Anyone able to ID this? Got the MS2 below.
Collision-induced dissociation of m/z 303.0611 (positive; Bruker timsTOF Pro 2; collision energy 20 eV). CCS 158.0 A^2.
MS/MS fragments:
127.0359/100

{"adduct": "[M+H]+", "formula": "C12H12F2N2O3S", "name": "N-[(2,4-difluorophenyl)methyl]-N-methyl-1-(1,2-oxazol-3-yl)methanesulfonamide", "smiles": "CN(Cc1ccc(F)cc1F)S(=O)(=O)Cc1ccon1"}
